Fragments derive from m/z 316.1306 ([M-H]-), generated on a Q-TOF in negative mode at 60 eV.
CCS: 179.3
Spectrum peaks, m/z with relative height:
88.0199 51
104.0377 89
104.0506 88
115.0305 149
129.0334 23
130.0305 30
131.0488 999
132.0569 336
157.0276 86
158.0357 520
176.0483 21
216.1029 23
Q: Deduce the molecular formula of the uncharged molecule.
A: C16H19N3O4
Q: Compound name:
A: ethyl 5-(oxane-2-amido)pyrazolo[1,5-a]pyridine-3-carboxylate
Q: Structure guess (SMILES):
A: CCOC(=O)c1cnn2ccc(NC(=O)C3CCCCO3)cc12
